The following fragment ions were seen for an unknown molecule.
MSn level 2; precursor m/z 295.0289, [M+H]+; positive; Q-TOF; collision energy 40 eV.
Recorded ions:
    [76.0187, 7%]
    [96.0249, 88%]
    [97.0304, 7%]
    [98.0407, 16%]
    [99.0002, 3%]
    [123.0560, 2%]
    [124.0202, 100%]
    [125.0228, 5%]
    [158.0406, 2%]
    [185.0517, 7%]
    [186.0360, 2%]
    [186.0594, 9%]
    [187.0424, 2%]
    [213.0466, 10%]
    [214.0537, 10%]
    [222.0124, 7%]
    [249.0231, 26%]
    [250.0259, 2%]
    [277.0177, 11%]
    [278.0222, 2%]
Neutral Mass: 294.0207
Precursor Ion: C13H9ClFN2O3+
Fragments: 277.0177 C13H7ClFN2O2+, 249.0231 C12H7ClFN2O+, 124.0202 C6H3FNO+, 98.0407 C5H5FN+, 96.0249 C5H3FN+
Formula: C13H8ClFN2O3
Smiles: C(=O)(O)c1cc(Cl)cc(NC(=O)c2cncc(F)c2)c1
